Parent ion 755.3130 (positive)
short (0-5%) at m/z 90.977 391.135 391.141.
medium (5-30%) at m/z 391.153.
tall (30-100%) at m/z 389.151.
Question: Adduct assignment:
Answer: [2M+Na]+
Question: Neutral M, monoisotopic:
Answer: 366.1613
Question: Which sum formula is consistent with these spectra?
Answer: C18H26N2O4S
Question: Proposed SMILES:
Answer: CC(C)COC(=O)N1CCN(S(=O)(=O)c2ccc3c(c2)CCC3)CC1
Question: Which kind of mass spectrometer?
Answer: Bruker timsTOF Pro 2
Question: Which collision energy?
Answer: 60 eV
Question: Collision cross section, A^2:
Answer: 273.7
